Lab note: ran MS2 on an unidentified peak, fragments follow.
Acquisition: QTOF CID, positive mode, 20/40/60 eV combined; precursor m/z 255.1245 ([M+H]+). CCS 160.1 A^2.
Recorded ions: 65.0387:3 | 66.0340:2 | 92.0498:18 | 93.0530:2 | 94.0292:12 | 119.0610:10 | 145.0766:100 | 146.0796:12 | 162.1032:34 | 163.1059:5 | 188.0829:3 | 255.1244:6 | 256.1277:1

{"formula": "C14H14N4O", "rdbe": "10", "groups": "amide; benzene ring; imidazole", "smiles": "CC(NC(=O)c1ccc[nH]1)c1nc2ccccc2[nH]1"}
